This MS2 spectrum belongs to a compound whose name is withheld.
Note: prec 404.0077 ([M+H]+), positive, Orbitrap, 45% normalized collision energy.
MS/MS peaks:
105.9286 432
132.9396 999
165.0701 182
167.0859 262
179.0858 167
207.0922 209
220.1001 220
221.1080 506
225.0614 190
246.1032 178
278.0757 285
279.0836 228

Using [M+H]+, the arithmetic 404.0077 - 1.0073 gives 403.0004 Da for M.
Elemental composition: C17H14BrN3O2S, +3.5 ppm, RDBE 12.
My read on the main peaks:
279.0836 C16H13N3S+, loss of CH2BrO2
278.0757 C16H12N3S+, loss of CH3BrO2
167.0859 C13H11+, loss of C4H4BrN3O2S
165.0701 C13H9+, loss of C4H6BrN3O2S
Solution: Lesinurad (C17H14BrN3O2S), SMILES O=C(O)CSc1nnc(Br)n1-c1ccc(C2CC2)c2ccccc12.
